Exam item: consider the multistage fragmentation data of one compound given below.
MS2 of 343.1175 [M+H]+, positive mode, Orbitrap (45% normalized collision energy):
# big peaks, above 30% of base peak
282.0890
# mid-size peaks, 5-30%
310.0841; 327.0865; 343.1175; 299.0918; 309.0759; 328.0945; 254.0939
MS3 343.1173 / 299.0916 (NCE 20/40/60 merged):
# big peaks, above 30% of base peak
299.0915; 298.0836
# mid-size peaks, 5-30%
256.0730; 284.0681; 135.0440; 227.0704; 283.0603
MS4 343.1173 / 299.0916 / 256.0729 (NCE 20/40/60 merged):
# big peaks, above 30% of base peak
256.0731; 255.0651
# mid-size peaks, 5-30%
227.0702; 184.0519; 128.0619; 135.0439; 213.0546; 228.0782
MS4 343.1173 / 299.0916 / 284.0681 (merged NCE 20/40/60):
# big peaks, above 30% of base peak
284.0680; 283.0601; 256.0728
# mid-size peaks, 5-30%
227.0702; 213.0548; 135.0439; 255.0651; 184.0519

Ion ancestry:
C19H19O6+, minus C2H4O gives C17H15O5+, minus C2H3O gives C15H12O4+
C19H19O6+, minus C2H4O gives C17H15O5+, minus CH3 gives C16H12O5+
{"formula": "C19H18O6", "smiles": "COc1ccc(-c2oc3cc(OC)cc(OC)c3c(=O)c2OC)cc1", "name": "Tetramethylkaempferol"}
